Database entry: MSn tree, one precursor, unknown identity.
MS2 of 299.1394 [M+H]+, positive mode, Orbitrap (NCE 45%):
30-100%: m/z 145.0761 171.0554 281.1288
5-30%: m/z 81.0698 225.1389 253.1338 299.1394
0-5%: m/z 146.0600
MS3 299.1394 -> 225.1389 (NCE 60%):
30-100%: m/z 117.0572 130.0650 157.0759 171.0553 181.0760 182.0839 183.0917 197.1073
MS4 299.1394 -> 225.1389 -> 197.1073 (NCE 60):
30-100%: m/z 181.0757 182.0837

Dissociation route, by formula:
C17H19N2O3+ -(C2H2O3)-> C15H17N2+ -(C2H4)-> C13H13N2+
{"formula": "C17H18N2O3", "smiles": "O=C(O)C1CCCCC1C(=O)Nc1cnc2ccccc2c1"}
